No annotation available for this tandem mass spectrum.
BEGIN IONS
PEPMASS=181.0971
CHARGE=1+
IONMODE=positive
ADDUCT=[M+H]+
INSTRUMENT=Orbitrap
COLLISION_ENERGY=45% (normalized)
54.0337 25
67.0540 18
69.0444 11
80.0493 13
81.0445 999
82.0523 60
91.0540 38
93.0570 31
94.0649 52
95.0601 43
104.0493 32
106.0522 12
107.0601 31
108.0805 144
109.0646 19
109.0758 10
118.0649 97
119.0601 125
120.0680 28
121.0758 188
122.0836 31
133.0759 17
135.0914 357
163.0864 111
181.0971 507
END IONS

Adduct [M+H]+ -> M = 181.0971 - 1.0073 = 180.0898 Da
Against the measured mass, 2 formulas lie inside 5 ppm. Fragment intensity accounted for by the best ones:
C9H12N2O2 -0.3 ppm, 100%
C4H13ClN6 +4.5 ppm, 0%
m/z 135.0914: C8H11N2+ (C9H12N2O2); unassigned (C4H13ClN6).
Chosen: C9H12N2O2. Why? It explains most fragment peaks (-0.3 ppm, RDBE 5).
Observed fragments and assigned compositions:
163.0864 C9H11N2O+, loss of water (H2O)
135.0914 C8H11N2+, loss of formic acid (or H2O + CO) (CH2O2)
121.0758 C7H9N2+, loss of acetic acid (C2H4O2)
119.0601 C7H7N2+, loss of C2H6O2
118.0649 C8H8N+, loss of CH5NO2
95.0601 C5H7N2+, loss of C4H6O2
94.0649 C6H8N+, loss of C3H5NO2
82.0523 C4H6N2+, loss of C5H7O2
81.0445 C4H5N2+, loss of C5H8O2
Observed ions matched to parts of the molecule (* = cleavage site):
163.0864 *C(=O)CC1CCn2cncc2C1
135.0914 *CC1CCn2cncc2C1
121.0758 *C1CCn2cncc2C1
119.0601 *C1CCn2cncc2C1
Annotation: C1(CC(=O)O)CCn2cncc2C1, C9H12N2O2
